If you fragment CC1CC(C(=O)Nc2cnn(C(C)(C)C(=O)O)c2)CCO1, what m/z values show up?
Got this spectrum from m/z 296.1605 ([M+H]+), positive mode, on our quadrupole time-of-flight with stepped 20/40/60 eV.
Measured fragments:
Big peaks (over 30%): 170.093 / 250.156 / 296.161
Mid-size peaks (5 to 30%): 81.071 / 82.041 / 84.057 / 110.035 / 124.088 / 127.076 / 150.066 / 192.114 / 210.124 / 278.150
Small peaks (up to 5%): 79.055 / 122.072 / 232.145
Ion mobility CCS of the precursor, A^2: 261.4
